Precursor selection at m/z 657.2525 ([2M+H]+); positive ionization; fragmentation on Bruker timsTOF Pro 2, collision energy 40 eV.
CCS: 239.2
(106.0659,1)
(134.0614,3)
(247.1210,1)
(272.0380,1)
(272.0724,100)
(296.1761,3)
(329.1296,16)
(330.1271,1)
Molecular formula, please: C18H17FN2O3
Label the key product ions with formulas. 329.1296 C18H18FN2O3+
Translate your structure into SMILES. Cc1ccc(C(=O)NC2CC2)cc1NC(=O)c1c(O)cccc1F
